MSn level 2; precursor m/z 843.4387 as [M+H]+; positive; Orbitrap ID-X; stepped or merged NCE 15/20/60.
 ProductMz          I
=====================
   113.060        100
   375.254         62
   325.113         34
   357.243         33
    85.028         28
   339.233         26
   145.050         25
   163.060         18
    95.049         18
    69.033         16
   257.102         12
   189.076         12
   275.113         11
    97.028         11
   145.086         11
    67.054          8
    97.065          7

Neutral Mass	842.4300
Formula	C42H66O17
Np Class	Terpenoids; Steroids; Cardenolides
Smiles	COC1CC(OC2CCC3(C)C(CCC4C3CCC3(C)C(C5=CC(=O)OC5)CCC43O)C2)OC(C)C1OC1OC(COC2OC(CO)C(O)C(O)C2O)C(O)C(O)C1O
Name	Echujin
Main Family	Apocynaceae
